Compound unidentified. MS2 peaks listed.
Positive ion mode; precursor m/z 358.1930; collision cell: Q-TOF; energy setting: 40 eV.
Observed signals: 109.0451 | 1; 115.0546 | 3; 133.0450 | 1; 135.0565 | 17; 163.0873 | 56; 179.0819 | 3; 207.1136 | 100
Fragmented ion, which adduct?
[M+H]+
Neutral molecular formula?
C20H24FN3O2
Can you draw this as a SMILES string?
CCn1nc(C(=O)NC2(c3ccccc3F)CC2)c2c1C(C)OC(C)C2
